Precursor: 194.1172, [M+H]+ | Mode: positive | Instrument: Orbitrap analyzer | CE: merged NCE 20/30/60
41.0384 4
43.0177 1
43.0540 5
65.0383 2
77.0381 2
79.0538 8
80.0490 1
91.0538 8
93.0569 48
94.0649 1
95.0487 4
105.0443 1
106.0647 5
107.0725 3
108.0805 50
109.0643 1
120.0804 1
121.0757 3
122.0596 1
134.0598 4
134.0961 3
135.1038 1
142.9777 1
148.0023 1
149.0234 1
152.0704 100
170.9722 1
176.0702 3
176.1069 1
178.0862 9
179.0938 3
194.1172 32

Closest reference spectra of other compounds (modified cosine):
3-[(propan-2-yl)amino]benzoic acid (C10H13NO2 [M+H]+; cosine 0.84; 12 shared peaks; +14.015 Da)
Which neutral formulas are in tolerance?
C11H15NO2 (-1.8 ppm), C6H16ClN5 (+2.6 ppm)
State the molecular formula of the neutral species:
C11H15NO2
What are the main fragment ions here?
178.0862 C10H12NO2+; 152.0704 C8H10NO2+; 108.0805 C7H10N+; 106.0647 C7H8N+; 93.0569 C6H7N+; 91.0538 C7H7+; 79.0538 C6H7+; 43.0540 C3H7+
SMILES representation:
Cc1c(NC(C)C)cccc1C(=O)O
Name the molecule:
2-methyl-3-[(propan-2-yl)amino]benzoic acid
